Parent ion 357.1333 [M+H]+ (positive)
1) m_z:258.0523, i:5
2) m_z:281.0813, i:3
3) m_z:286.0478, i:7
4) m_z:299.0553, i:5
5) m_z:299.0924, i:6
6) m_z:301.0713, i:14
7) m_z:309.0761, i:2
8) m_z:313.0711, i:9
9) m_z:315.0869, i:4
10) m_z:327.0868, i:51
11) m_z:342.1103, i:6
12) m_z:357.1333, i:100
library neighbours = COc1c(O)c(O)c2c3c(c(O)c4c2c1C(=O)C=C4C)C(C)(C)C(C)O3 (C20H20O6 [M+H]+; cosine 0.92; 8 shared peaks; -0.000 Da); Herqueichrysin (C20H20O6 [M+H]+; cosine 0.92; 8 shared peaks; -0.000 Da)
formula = C20H20O6
fragments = 342.1103 C19H18O6+, 327.0868 C18H15O6+, 313.0711 C17H13O6+, 301.0713 C16H13O6+, 299.0924 C17H15O5+, 299.0553 C16H11O6+, 286.0478 C15H10O6+, 258.0523 C14H10O5+
class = Phenalenones
name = (+/-)-Deoxyherqueinone
smiles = COC1=C(O)c2c(O)c3c(c4c(C)cc(O)c(c24)C1=O)OC(C)C3(C)C
instrument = Orbitrap ID-X
collision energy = stepped or merged NCE 20/45/60
